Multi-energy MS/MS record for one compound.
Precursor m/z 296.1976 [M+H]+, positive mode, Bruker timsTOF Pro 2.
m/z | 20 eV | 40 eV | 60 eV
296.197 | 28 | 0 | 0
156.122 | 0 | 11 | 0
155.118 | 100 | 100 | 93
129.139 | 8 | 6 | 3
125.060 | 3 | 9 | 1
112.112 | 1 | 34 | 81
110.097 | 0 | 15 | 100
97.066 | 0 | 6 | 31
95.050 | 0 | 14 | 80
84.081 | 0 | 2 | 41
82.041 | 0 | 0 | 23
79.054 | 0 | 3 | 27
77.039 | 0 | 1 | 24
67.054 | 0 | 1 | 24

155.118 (C8H15N2O+) rules the low-energy spectrum, and 110.097 (C7H12N+) rules the high-energy one.
Q: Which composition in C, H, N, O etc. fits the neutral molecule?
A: C15H25N3O3
Q: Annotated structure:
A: COCC(NC(=O)NCC1CCCN(C)C1)c1ccco1
